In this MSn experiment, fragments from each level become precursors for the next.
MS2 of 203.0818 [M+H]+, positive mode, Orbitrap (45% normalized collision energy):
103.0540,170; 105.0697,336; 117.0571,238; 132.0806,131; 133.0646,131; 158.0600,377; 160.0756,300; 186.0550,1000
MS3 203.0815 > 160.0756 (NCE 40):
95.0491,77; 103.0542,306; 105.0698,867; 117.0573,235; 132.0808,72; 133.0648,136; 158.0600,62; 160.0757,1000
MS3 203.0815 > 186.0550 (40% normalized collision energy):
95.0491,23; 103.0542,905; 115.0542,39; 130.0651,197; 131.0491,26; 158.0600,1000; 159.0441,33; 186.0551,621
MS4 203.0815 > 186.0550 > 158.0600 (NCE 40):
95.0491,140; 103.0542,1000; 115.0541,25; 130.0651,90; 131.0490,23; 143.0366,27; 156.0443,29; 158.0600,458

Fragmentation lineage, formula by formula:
C11H11N2O2+ -(CHNO)-> C10H10NO+
C11H11N2O2+ -(H3N)-> C11H8NO2+ -(CO)-> C10H8NO+
1. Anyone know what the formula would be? C11H10N2O2
2. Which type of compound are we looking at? Organooxygen compounds / Ethers
3. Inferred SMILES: n1cc(Oc2cccc(C)c2)c[nH]c1=O
4. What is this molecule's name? Tolimidone
